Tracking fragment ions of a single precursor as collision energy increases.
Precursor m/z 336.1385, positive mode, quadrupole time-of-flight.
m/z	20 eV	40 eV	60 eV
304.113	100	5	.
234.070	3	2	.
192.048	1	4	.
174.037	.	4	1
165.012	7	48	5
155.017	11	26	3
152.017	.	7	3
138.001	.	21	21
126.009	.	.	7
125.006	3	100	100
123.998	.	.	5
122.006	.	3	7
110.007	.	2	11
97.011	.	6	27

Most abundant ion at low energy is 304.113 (C15H18N3O2S+); at high energy it is 125.006 (C6H5OS+).
Q: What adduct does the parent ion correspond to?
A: [M+H]+
Q: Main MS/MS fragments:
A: 304.113 C15H18N3O2S+, 155.017 C7H7O2S+, 138.001 C6H4NOS+, 125.006 C6H5OS+, 110.007 C5H4NS+, 97.011 C5H5S+
Q: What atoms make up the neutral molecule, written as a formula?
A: C16H21N3O3S
Q: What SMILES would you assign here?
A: c1csc(C(=O)N2CCCC2c2noc(C(C)C)n2)c1COC
